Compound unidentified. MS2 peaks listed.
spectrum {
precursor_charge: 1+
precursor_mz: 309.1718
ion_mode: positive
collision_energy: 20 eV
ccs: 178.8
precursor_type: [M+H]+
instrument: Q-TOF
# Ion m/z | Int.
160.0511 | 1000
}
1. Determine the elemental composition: C18H20N4O
2. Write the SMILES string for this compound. c1cc(C)nc2c(C(=O)Nc3ccc(CC)c(CC)c3)cnn12
